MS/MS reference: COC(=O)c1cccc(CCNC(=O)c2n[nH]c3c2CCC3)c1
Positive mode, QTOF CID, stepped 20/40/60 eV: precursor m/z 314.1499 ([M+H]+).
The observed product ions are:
peak_list <- data.frame(mass_to_charge = c(135.056, 282.124, 133.041, 77.039, 314.150, 103.055, 131.050, 105.071, 107.061, 80.050, 105.046, 78.034),
  rel_int = c(999, 955, 678, 148, 90, 69, 56, 45, 40, 34, 31, 30),
  ion = c("C7H7N2O+", "C16H16N3O2+", "C7H5N2O+", "C6H5+", "C17H20N3O3+", "C8H7+", "C9H7O+", "C8H9+", "C6H7N2+", NA, "C6H5N2+", "C5H4N+"))
